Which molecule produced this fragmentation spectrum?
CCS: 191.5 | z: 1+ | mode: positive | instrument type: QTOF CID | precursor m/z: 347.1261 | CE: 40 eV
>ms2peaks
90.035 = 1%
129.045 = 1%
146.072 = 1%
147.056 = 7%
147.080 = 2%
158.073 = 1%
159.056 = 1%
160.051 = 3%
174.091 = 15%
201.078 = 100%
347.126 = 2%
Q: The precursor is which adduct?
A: [M+H]+
Q: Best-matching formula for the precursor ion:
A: C18H15N6O2+
Q: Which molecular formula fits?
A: C18H14N6O2
Q: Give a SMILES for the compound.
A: Cn1cnnc1-c1cccc(NC(=O)c2cc(-c3cccnc3)on2)c1
